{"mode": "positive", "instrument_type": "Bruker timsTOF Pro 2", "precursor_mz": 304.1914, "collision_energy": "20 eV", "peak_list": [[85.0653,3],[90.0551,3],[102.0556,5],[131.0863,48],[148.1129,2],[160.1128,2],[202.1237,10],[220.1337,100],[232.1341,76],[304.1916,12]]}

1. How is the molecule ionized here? [M+H]+
2. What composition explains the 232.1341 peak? C14H18NO2+
3. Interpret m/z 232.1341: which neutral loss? C4H8O
4. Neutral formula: C18H25NO3
5. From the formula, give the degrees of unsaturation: 7
6. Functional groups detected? amide, benzene ring
7. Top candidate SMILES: O=C(CCOC1CCOCC1)NC1CC(c2ccccc2)C1
